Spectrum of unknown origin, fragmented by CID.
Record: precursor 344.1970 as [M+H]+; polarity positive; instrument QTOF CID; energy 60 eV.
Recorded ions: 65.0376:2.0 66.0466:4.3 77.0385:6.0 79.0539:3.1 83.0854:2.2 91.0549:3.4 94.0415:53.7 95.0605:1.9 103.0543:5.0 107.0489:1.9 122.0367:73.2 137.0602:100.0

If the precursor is [M+H]+, then M = 344.1970 - 1.0073 = 343.1897 Da.
Elemental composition C19H25N3O3 (+0.4 ppm, RDBE 9), picked from 38 formulas within 10 ppm.
Formulas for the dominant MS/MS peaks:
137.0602 C8H9O2+, loss of C11H17N3O
122.0367 C5H4N3O+, loss of C14H22O2
103.0543 C8H7+, loss of C11H19N3O3
94.0415 C4H4N3+, loss of C15H22O3
91.0549 C7H7+, loss of C12H19N3O3; benzyl/tropylium
77.0385 C6H5+, loss of C13H21N3O3; phenyl
66.0466 C5H6+, loss of C14H20N3O3
Possible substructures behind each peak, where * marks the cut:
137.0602 *Cc1ccc(O*)c(OC)c1
122.0367 *NC(=O)Cn1cc(*)cn1
Hence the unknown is COc1cc(CNC(=O)Cn2cc(C)cn2)ccc1OC1CCCC1, corresponding to C19H25N3O3.
